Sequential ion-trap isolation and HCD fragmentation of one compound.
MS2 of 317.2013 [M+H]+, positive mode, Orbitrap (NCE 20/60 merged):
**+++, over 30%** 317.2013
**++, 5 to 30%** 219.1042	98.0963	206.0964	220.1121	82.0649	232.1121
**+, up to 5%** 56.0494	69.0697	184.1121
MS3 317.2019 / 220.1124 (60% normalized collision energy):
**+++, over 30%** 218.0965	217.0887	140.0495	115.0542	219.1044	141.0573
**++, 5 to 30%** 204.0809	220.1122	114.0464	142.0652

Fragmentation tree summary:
C22H25N2+, minus C6H11N gives C16H14N+
FORMULA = C22H24N2
NAME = Pipequaline
SMILES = c1ccc(-c2cc(CCC3CCNCC3)c3ccccc3n2)cc1
